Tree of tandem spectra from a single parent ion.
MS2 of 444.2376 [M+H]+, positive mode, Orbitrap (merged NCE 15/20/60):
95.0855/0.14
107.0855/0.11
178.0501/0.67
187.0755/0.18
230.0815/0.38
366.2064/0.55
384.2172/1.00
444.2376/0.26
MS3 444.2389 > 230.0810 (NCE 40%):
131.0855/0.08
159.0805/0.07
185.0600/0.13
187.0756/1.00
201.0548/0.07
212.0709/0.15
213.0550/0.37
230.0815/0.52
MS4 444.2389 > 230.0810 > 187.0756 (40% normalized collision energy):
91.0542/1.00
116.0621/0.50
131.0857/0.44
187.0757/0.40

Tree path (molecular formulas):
C25H34NO6+ -(C12H22O3)-> C13H12NO3+ -(CHNO)-> C12H11O2+
{"formula": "C25H33NO6", "smiles": "C1NC(=O)c2cc(O)c3c(c21)OC1(C3)C(C)CCC2C(C)(C)C(OC(C)=O)C(O)CC21C", "name": "Chartarlactam K", "reported_from": "Stachybotrys chartarum"}
